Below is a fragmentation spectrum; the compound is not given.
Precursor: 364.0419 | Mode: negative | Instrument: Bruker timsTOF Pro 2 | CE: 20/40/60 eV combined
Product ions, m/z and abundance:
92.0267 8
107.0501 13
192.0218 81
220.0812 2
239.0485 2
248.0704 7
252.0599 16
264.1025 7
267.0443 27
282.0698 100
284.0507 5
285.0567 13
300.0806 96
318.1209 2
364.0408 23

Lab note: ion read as [M-H]-, so M = 364.0419 + 1.0073 = 365.0492 Da.
Formula: C17H16ClNO4S, +0.9 ppm, RDBE 10 (one of 134 candidates at 10 ppm).
How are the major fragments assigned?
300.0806 C17H15ClNO2-, loss of sulfur dioxide (O2S)
282.0698 C17H13ClNO-, loss of H2O3S
252.0599 C16H11ClN-, loss of CH4O4S
192.0218 C10H7ClNO-, loss of C7H8O3S
107.0501 C7H7O-, loss of C10H8ClNO3S
Substructure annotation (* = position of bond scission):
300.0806 *CC(c1cc(Cl)ccc1*)N(C)C(=O)c1cccc(OC)c1
107.0501 *c1cccc(OC)c1
The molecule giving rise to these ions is COc1cccc(C(=O)N(C)C2CS(=O)(=O)c3ccc(Cl)cc32)c1 (C17H16ClNO4S).
